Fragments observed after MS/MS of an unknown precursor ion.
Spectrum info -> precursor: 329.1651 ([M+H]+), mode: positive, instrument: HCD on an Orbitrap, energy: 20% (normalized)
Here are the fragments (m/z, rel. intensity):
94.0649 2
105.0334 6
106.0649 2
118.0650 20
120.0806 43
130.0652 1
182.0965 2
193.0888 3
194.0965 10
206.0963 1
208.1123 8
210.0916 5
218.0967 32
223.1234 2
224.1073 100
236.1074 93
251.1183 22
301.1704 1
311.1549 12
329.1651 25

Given [M+H]+, one obtains M = 329.1651 - 1.0073 = 328.1578 Da.
23 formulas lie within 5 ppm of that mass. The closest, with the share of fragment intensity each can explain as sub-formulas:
C22H20N2O +0.8 ppm, 100%
C12H18F2N8O +2.0 ppm, 100%
C19H21FN2O2 -2.7 ppm, 91%
Tied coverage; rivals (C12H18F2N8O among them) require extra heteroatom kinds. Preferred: C22H20N2O, +0.8 ppm, RDBE 14.
With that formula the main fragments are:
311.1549 C22H19N2+, loss of water (H2O)
251.1183 C16H15N2O+, loss of benzene (C6H6)
236.1074 C16H14NO+, loss of C6H7N
224.1073 C15H14NO+, loss of C7H7N
218.0967 C16H12N+, loss of C6H9NO
208.1123 C15H14N+, loss of C7H7NO
194.0965 C14H12N+, loss of C8H9NO
120.0806 C8H10N+, loss of C14H11NO
118.0650 C8H8N+, loss of C14H13NO
Confirmed: O=C(c1ccccc1)C1N(c2ccccc2)CCN1c1ccccc1 (C22H20N2O).
